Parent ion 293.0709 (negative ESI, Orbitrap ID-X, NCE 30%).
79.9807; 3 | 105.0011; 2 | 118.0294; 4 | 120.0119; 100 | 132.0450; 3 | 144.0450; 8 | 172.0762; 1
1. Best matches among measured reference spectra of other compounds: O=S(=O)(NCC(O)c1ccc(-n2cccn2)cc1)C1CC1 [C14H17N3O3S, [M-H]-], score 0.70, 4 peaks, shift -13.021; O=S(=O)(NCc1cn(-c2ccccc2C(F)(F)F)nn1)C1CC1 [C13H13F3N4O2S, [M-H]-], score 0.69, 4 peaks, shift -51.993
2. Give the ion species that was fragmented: [M-H]-
3. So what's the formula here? C12H14N4O3S
4. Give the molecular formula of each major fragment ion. 120.0119 C3H6NO2S-
5. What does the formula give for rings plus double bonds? 8
6. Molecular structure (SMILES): O=S(=O)(NCc1cn(-c2ccc(O)cc2)nn1)C1CC1
